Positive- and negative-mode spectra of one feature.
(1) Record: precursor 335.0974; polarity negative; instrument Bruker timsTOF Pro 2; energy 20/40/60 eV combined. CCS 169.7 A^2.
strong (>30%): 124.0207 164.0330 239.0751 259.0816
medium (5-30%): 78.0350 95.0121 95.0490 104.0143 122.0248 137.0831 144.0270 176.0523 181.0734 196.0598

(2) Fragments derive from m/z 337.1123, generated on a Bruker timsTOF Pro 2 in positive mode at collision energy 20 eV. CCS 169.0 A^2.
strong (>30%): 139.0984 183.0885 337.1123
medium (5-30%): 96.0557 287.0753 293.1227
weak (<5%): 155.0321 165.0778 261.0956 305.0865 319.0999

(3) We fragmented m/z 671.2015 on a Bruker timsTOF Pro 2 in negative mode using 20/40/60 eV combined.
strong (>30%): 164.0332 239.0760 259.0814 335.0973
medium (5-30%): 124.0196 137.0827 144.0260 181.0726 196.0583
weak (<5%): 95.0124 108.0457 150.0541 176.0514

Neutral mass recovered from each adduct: 336.1047 from 335.0974 as [M-H]-, 336.1050 from 337.1123 as [M+H]+, 336.1044 from 671.2015 as [2M-H]-.
Which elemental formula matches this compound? C12H15F3N4O4
Exercise: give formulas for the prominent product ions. from the [M+H]+ precursor, 293.1227 C11H16F3N4O2+; 287.0753 C11H10F3N4O2+; 261.0956 C10H12F3N4O+; 139.0984 C6H11N4+; 96.0557 C4H6N3+
Resolved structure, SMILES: COC(CC(=O)N1Cc2nnc(C)n2CC1C(=O)O)C(F)(F)F
